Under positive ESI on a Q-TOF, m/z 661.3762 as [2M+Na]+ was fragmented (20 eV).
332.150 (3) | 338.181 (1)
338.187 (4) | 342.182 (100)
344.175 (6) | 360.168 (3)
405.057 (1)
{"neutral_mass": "319.1930", "formula": "C14H29N3O3S", "precursor_ion": "C28H58N6NaO6S2+"}
